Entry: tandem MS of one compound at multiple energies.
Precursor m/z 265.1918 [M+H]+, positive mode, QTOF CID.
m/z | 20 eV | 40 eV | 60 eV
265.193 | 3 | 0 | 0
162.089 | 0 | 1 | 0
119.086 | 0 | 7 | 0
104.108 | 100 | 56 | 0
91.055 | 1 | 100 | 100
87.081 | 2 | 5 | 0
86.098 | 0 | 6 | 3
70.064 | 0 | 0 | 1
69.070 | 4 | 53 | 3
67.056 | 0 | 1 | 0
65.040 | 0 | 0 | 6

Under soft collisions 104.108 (C5H14NO+) leads; under hard collisions 91.055 (C7H7+) leads.
- Note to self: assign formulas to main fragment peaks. 104.108 C5H14NO+, 91.055 C7H7+, 69.070 C5H9+
- Formula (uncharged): C15H24N2O2
- Give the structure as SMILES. CC(CNC(=O)NC(CO)C(C)C)c1ccccc1
